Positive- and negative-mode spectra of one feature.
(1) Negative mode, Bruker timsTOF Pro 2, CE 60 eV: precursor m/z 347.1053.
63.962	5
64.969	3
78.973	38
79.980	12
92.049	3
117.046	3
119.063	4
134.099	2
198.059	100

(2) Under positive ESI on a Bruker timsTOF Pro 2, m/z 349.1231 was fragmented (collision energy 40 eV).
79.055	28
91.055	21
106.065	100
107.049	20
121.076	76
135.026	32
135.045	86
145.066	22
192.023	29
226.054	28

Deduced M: 348.1126 from 347.1053 as [M-H]-; 348.1158 from 349.1231 as [M+H]+.
Anyone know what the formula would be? C17H20N2O4S
Fragmentation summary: from the [M+H]+ precursor, 192.023 C10H8O2S+; 135.026 C8H7S+; 121.076 C7H9N2+; 106.065 C7H8N+; 79.055 C6H7+
Write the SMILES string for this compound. Cc1ccnc(CNS(=O)(=O)c2cc(C(=O)O)ccc2C(C)C)c1
